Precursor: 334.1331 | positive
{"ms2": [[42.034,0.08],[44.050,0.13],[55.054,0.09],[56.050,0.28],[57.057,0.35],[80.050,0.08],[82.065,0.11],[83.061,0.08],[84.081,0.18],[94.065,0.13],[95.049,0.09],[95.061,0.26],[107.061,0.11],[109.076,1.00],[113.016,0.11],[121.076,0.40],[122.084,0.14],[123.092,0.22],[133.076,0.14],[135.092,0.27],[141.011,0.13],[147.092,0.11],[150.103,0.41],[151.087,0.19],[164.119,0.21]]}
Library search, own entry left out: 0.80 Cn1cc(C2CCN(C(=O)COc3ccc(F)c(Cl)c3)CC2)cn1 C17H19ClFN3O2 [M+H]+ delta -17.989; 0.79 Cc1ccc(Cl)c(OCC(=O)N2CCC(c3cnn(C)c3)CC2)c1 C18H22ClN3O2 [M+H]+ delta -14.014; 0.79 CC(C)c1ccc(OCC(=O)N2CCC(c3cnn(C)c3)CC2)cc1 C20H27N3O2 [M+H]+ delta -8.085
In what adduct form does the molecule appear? [M+H]+
Computed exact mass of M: 333.1244
What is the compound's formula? C17H20ClN3O2
Exercise: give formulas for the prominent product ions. 150.103 C8H12N3+; 121.076 C7H9N2+; 109.076 C6H9N2+; 57.057 C3H7N+; 56.050 C3H6N+
Annotated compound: 2-(2-chlorophenoxy)-1-[4-(1-methyl-1H-pyrazol-4-yl)piperidin-1-yl]ethan-1-one
Elucidated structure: Cn1cc(C2CCN(C(=O)COc3ccccc3Cl)CC2)cn1
Instrument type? Orbitrap ID-X
CE: NCE 60
